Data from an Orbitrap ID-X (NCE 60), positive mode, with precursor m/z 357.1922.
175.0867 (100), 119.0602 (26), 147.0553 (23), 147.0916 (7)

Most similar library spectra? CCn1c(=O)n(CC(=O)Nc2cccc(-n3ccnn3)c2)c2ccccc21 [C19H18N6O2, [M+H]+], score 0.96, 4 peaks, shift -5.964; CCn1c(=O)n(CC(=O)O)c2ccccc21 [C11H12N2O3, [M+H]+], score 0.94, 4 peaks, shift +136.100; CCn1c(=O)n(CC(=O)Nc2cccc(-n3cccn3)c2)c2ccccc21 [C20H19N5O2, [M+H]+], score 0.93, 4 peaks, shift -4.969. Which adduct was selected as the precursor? [M+H]+. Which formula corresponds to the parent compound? C19H24N4O3. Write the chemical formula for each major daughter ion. 175.0867 C10H11N2O+, 147.0553 C8H7N2O+, 119.0602 C7H7N2+. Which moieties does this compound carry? amide, lactam, benzene ring, piperidine, imidazole. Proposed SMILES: CCn1c(=O)n(CC(=O)N2CCCC3C(=O)N(C)CC32)c2ccccc21.
